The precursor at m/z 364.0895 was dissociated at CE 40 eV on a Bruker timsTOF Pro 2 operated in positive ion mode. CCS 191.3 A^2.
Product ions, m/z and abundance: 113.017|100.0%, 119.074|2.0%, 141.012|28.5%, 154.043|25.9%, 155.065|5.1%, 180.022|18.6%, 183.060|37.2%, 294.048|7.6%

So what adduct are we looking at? [M+H]+
Which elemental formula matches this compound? C17H18ClN3O2S
SMILES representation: CC(C)C(=O)Nc1nc(CC(=O)N2CCc3ccc(Cl)cc32)cs1
State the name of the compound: N-{4-[2-(6-chloro-2,3-dihydro-1H-indol-1-yl)-2-oxoethyl]-1,3-thiazol-2-yl}-2-methylpropanamide
